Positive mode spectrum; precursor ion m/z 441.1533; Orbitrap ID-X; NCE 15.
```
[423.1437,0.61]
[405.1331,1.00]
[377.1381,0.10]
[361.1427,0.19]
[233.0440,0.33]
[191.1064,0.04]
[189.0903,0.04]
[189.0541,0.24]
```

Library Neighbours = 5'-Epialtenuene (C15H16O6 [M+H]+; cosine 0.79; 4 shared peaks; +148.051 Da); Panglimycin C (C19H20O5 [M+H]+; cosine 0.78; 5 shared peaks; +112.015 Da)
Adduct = [M+H]+
Candidate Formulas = C18H25FN6O2S2 (-1.0 ppm), C24H24O8 (-2.5 ppm), C26H18F2N4O (+2.6 ppm), C12H21F5N6O6 (+4.0 ppm); 127 CHNOPSFCl formulas within 5 ppm
Formula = C24H24O8
Fragments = 423.1437 C24H23O7+, 405.1331 C24H21O6+, 377.1381 C23H21O5+, 361.1427 C23H21O4+, 233.0440 C12H9O5+, 191.1064 C12H15O2+, 189.0903 C12H13O2+, 189.0541 C11H9O3+
Class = Phenylpropanoids and polyketides / Depsides and depsidones
Smiles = CC=C(C)c1cc(OC)c(C)c2c1Oc1c(CO)c(O)cc(C(C)=CC(=O)O)c1C(=O)O2
Name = Auranticin A
Reported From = Pycnidiophora aurantiaca
